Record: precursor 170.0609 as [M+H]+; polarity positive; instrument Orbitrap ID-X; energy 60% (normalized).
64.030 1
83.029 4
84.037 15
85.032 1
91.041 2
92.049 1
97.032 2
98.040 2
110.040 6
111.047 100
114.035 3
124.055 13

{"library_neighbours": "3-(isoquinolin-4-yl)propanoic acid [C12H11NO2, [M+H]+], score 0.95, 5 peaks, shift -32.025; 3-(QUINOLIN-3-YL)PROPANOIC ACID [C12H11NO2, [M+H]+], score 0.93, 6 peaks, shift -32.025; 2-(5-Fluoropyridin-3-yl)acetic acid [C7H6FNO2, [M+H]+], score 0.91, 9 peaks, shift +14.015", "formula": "C8H8FNO2", "fragments": "124.055 C7H7FN+; 111.047 C6H6FN+; 110.040 C6H5FN+", "neutral_losses": "CH2O2 (formic acid (or H2O + CO)) to 124.055; C2H4O2 (acetic acid) to 110.040", "groups": "carboxylic acid, pyridine, aryl fluoride", "smiles": "O=C(O)CCc1cncc(F)c1"}
